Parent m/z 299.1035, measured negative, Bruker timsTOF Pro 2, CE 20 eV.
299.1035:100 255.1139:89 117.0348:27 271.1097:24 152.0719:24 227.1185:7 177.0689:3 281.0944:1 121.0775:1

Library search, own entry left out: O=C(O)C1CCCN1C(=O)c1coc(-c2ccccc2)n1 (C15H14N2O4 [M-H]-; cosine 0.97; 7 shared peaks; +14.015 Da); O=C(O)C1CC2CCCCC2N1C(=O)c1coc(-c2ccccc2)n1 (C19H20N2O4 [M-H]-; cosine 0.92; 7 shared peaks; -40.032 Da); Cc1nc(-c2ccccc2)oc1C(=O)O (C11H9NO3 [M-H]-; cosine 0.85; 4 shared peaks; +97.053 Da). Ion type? [M-H]-. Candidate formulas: C16H16N2O4 (-0.8 ppm), C11H17ClN6O2 (+2.1 ppm), C12H12N8O2 (+8.2 ppm), C10H18F2N2O6 (-8.4 ppm); 44 CHNOPSFCl formulas within 10 ppm. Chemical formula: C16H16N2O4. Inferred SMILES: O=C(O)C1CCCCN1C(=O)c1coc(-c2ccccc2)n1.
